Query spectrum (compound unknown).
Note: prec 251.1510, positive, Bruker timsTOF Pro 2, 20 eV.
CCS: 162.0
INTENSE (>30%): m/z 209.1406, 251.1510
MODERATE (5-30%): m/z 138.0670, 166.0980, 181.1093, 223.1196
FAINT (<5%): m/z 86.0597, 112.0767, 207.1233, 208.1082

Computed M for [M+H]+: 251.1510 - 1.0073 = 250.1437
7 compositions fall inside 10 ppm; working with C12H18N4O2 (+3.0 ppm; RDBE 6).
So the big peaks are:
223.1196 C10H15N4O2+, loss of ethylene (C2H4)
209.1406 C10H17N4O+, loss of ketene (C2H2O)
208.1082 C10H14N3O2+, loss of C2H5N
181.1093 C8H13N4O+, loss of C4H6O
166.0980 C8H12N3O+, loss of C4H7NO
138.0670 C6H8N3O+, loss of C6H11NO
The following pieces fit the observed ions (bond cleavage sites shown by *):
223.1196 *Oc1cncc(N2CCN(C(C)=O)CC2)n1
209.1406 *N1CCN(c2cncc(OCC)n2)CC1
181.1093 *Oc1cncc(N2CCN(*)CC2)n1
138.0670 *N(*)c1cncc(OCC)n1
Result: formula C12H18N4O2, SMILES CCOc1cncc(N2CCN(C(C)=O)CC2)n1
